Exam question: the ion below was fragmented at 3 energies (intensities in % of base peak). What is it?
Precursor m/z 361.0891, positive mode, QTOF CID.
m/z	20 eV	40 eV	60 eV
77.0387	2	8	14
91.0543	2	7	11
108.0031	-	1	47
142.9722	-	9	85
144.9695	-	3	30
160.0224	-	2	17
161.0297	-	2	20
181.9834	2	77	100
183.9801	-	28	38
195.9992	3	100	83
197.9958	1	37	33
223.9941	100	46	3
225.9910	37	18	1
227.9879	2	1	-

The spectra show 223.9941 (C10H7ClNOS+) as the strongest signal at low energy, with 181.9834 (C8H5ClNS+) taking its place at high energy.
ADDUCT: [M+H]+
FRAGMENTS: 223.9941 C10H7ClNOS+, 195.9992 C9H7ClNS+, 181.9834 C8H5ClNS+, 161.0297 C9H7NS+, 160.0224 C9H6NS+, 91.0543 C7H7+, 77.0387 C6H5+
FORMULA: C17H17ClN4OS
NAME: N-{2-[3-(but-3-yn-1-yl)-3H-diazirin-3-yl]ethyl}-3-(5-chloro-1,3-benzothiazol-2-yl)propanamide
SMILES: C#CCCC1(CCNC(=O)CCc2nc3cc(Cl)ccc3s2)N=N1
